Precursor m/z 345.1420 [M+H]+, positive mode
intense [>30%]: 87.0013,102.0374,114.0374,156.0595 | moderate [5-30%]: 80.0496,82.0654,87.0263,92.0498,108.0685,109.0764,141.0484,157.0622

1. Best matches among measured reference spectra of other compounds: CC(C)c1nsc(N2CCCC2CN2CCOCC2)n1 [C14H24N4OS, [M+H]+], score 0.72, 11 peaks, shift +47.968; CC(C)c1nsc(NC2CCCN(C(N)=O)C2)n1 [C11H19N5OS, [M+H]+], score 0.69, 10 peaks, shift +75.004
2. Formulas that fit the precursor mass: C14H30ClO3PS (+1.6 ppm), C14H24N4O2S2 (+1.9 ppm), C13H29ClN2O2S2 (-3.4 ppm), C15H27Cl2FO3 (+7.5 ppm); 71 CHNOPSFCl formulas within 10 ppm
3. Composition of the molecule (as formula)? C14H24N4O2S2
4. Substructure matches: sulfone, secondary amine, piperidine
5. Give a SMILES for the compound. s1nc(C(C)C)nc1N1CCC(NC2CCS(=O)(=O)C2)CC1
6. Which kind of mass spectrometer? Bruker timsTOF Pro 2
7. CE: 60 eV
8. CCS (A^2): 174.8
